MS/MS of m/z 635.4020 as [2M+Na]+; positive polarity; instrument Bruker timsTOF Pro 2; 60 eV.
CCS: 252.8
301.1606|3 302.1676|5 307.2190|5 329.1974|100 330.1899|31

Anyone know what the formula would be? C16H26N4O2
